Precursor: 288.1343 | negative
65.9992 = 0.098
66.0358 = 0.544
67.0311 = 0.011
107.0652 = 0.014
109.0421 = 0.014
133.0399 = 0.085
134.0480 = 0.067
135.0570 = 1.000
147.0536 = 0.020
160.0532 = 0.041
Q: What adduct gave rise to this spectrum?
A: [M-H]-
Q: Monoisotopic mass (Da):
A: 289.1426
Q: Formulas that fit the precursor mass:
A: C10H20ClN7O (-0.7 ppm), C15H19N3O3 (-3.7 ppm), C12H20FN3O4 (-7.6 ppm); 18 CHNOPSFCl formulas within 10 ppm
Q: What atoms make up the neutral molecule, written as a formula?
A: C15H19N3O3
Q: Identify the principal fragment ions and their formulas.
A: 135.0570 C7H7N2O-; 134.0480 C7H6N2O-; 133.0399 C7H5N2O-; 66.0358 C4H4N-; 65.9992 C3NO-
Q: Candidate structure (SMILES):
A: C1OCCN(C(=O)c2cc(=O)[nH]c(C3CC3)n2)C1C1CC1
Q: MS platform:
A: Bruker timsTOF Pro 2
Q: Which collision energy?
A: 60 eV
Q: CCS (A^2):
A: 172.3
